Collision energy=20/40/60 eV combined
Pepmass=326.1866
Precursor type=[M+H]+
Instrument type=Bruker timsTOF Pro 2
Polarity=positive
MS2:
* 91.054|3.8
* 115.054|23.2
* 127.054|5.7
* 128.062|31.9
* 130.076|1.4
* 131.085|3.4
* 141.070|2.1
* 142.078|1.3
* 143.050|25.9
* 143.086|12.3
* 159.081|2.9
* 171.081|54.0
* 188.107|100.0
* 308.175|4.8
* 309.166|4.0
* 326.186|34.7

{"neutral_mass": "325.1790", "precursor_ion": "C19H24N3O2+", "fragments": "188.107 C12H14NO+; 171.081 C12H11O+; 128.062 C10H8+", "diagnostic_ions": "91.054 = benzyl/tropylium", "formula": "C19H23N3O2", "rdbe": "10", "groups": "amide, primary amine, benzene ring, pyridine", "smiles": "CN(Cc1cccc(=O)[nH]1)C(=O)c1ccc2c(c1)C(CN)CCC2"}
